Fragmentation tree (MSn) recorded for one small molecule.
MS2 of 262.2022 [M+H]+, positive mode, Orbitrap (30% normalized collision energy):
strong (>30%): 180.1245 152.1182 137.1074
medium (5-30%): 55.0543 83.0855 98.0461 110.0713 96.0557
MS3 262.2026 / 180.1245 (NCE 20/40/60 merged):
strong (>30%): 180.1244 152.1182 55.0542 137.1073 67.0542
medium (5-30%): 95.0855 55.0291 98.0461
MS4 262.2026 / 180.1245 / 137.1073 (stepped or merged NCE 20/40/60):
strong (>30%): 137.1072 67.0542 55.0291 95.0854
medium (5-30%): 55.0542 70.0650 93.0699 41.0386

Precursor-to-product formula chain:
C14H24N5+, minus C6H10 gives C8H14N5+, minus HN3 gives C8H13N2+
Question: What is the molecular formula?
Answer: C14H23N5
Question: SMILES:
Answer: C1CCC(n2nnnc2N2CCC(C3CC3)C2)CC1
